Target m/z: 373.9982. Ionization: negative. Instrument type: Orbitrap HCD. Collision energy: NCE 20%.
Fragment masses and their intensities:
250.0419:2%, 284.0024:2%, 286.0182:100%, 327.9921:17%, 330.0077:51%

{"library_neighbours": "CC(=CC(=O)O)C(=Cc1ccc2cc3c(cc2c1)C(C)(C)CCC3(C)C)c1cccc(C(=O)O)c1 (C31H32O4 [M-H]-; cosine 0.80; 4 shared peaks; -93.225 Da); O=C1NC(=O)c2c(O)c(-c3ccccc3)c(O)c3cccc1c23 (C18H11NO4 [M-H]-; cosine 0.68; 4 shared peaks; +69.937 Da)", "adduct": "[M-H]-", "neutral_mass": "375.0065", "formula": "C18H11Cl2NO4", "fragments": "330.0077 C17H10Cl2NO2-, 327.9921 C17H8Cl2NO2-, 286.0182 C16H10Cl2N-", "neutral_losses": "CO2 (carbon dioxide) to 330.0077, CH2O2 (formic acid (or H2O + CO)) to 327.9921", "smiles": "O=C(O)C(=Cc1c(C(=O)O)[nH]c2cc(Cl)cc(Cl)c12)c1ccccc1"}
